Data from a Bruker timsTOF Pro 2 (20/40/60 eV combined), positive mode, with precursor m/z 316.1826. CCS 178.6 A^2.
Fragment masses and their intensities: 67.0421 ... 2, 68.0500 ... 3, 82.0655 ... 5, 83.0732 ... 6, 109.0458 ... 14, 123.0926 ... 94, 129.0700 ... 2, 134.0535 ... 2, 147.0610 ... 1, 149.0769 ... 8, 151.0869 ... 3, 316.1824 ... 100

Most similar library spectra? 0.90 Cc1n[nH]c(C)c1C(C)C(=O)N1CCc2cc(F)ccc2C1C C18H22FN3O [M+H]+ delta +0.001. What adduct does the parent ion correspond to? [M+H]+. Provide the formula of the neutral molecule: C18H22FN3O. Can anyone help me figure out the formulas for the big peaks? 149.0769 C10H10F+; 109.0458 C7H6F+; 83.0732 C5H9N+; 82.0655 C5H8N+; 68.0500 C4H6N+. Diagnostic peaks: 109.0458 = fluorobenzyl. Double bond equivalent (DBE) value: 9. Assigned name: 2-(3,5-dimethyl-1H-pyrazol-4-yl)-1-[2-(4-fluorophenyl)pyrrolidin-1-yl]propan-1-one. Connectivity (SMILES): Cc1n[nH]c(C)c1C(C)C(=O)N1CCCC1c1ccc(F)cc1.
